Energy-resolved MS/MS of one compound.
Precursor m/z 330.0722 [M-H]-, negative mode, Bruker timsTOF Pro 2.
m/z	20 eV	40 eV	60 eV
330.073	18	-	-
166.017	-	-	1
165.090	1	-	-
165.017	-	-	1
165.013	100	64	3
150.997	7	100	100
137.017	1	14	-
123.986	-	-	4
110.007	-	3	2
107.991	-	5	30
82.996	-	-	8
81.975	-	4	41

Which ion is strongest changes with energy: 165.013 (C7H5N2OS-) at the low end, 150.997 (C6H3N2OS-) at the high end.
So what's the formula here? C16H14FN3O2S. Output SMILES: O=C(Cn1cnc2ccsc2c1=O)NCCc1ccc(F)cc1.
